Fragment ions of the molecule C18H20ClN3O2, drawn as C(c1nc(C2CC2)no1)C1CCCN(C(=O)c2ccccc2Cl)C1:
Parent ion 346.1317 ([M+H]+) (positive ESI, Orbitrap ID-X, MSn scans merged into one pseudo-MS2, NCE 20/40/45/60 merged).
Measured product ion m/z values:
over 30%: 75.023 [C6H3+] 129.010 138.994 [C7H4ClO+] 139.006 346.131 [C18H21ClN3O2+]. 5 to 30%: 74.015 [C6H2+] 84.984 111.000 [C6H4Cl+].
